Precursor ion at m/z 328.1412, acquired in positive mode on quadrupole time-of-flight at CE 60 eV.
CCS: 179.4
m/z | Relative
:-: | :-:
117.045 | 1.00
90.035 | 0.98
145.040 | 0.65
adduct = [M+H]+
neutral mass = 327.1331
candidate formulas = C13H18FN5O4 (-1.1 ppm), C16H17N5O3 (+2.4 ppm), C16H17F4N3 (-5.9 ppm), C13H23F2NO4S (+7.1 ppm), C13H21N5O3S (-7.9 ppm); 42 CHNOPSFCl formulas within 10 ppm
formula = C16H17N5O3
groups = amide, alcohol, benzene ring, pyrrolidine, pyrazole
smiles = Cn1cc(OC2CN(C(=O)c3cccc4cn[nH]c34)CC2O)cn1
